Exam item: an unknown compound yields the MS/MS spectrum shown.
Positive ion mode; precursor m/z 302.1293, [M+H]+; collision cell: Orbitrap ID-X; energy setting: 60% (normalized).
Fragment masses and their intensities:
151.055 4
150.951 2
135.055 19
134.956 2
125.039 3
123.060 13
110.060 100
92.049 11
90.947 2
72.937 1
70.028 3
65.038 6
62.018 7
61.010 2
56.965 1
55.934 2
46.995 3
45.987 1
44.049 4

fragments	135.055 C7H7N2O+; 123.060 C8H8F+; 92.049 C6H6N+; 65.038 C5H5+; 44.049 C2H6N+
formula	C16H16FN3O2
smiles	C1c2c(F)cccc2OCCN1C(=O)NCc1ccccn1
